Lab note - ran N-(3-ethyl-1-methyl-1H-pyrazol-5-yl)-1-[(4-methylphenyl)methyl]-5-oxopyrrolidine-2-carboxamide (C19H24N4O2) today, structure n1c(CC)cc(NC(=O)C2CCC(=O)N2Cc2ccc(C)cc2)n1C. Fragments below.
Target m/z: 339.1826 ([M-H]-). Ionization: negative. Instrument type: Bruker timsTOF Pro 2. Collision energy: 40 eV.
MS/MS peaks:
109.0648 | 244
122.0725 | 24 "C6H8N3-"
124.0884 | 1000 "C6H10N3-"
136.0510 | 39 "C6H6N3O-"
152.0823 | 28 "C7H10N3O-"
178.0986 | 571 "C9H12N3O-"
179.0944 | 32 "C8H11N4O-"
186.0926 | 56 "C12H12NO-"
234.1108 | 26 "C11H14N4O2-"
339.1836 | 684 "C19H23N4O2-"
